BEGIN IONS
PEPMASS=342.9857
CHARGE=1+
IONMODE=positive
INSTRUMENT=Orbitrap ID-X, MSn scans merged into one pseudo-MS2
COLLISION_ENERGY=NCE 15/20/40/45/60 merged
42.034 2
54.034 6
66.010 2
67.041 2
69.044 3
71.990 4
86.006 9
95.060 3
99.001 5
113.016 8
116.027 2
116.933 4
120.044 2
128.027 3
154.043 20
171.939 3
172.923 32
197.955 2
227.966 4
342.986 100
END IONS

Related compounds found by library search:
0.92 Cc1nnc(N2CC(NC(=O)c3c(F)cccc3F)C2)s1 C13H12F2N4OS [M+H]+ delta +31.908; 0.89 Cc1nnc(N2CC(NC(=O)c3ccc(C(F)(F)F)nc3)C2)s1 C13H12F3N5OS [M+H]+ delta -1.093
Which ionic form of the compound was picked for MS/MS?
[M+H]+
Neutral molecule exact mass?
341.9786
Elemental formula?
C11H11BrN4O2S
Can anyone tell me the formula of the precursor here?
C11H12BrN4O2S+
Notes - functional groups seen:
amide; furan; aryl bromide
Give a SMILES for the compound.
Cc1nnc(N2CC(NC(=O)c3ccc(Br)o3)C2)s1
